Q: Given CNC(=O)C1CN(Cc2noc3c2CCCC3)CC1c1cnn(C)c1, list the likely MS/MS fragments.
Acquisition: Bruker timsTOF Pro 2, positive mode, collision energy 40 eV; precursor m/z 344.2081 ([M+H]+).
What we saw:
abundant (above 30% of base peak) at m/z 135.0924; 221.1406.
less abundant (5-30%) at m/z 95.0606; 133.0767; 136.0892; 149.0716; 161.0719; 162.1034; 164.1189; 178.0981; 190.0985; 192.1137.
